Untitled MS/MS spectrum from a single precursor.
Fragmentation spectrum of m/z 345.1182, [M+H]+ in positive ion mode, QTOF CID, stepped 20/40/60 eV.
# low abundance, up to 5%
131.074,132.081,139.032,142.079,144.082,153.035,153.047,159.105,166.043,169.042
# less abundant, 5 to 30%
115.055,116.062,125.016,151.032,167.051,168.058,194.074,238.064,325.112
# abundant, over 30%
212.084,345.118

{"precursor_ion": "C16H20ClF2N2O2+", "formula": "C16H19ClF2N2O2", "rdbe": "7", "smiles": "CC1C(c2cccc(Cl)c2)OCCN1C(=O)NC1CC1C(F)F"}
